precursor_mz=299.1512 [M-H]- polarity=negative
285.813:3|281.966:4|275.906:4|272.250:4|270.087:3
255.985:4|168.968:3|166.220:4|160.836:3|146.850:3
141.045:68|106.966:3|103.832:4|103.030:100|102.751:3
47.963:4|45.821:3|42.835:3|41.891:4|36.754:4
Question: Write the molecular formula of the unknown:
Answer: C16H20N4O2
Question: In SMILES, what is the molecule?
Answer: CC(C)CN1CC(C(=O)NCc2cncc(C#N)c2)CC1=O
Question: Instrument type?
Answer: Bruker timsTOF Pro 2
Question: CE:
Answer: 40 eV
Question: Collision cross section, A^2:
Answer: 197.4
